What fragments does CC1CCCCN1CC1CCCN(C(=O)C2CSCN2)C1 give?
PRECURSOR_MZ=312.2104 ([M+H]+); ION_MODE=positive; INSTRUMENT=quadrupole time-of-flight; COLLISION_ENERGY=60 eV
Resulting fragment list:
abundant, >30% | 112.113 [C7H14N+] 98.097 [C6H12N+] 88.022 [C3H6NS+]
less abundant, 5-30% | 197.202 [C12H25N2+] 152.144 [C10H18N+] 96.081 [C6H10N+] 90.038 [C3H8NS+] 84.082 [C5H10N+]
CCS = 171.6
